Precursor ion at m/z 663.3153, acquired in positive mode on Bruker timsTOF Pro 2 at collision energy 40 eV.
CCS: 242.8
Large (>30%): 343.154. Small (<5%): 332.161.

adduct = [2M+Na]+
formula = C19H20N4O
